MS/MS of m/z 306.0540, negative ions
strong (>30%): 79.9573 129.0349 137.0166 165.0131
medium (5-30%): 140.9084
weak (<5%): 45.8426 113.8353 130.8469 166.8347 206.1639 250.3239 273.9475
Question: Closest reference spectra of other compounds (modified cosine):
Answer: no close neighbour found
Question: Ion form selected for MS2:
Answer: [M-H]-
Question: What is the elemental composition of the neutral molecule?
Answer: C15H14ClNO4
Question: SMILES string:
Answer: O=C(O)C1CCN(C(=O)C2=Cc3cc(Cl)ccc3OC2)C1
Question: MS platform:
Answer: Bruker timsTOF Pro 2
Question: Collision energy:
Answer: 60 eV
Question: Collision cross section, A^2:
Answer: 250.7
